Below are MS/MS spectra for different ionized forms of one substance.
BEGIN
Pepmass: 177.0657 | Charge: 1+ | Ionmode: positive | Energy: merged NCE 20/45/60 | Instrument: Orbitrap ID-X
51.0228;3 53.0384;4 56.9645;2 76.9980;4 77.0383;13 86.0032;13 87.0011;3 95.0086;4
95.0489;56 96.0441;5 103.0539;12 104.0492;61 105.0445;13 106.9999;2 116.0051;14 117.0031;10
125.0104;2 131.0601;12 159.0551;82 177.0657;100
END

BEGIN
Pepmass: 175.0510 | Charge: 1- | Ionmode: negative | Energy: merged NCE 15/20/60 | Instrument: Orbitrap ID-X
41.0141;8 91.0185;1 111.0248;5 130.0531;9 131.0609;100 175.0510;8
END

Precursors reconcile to 176.0584 from 177.0657 as [M+H]+; 176.0583 from 175.0510 as [M-H]-.
Formula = C9H8N2O2
Fragments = from the [M+H]+ precursor, 159.0551 C9H7N2O+, 131.0601 C8H7N2+, 77.0383 C6H5+
Smiles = Cc1ccc2[nH]nc(C(=O)O)c2c1
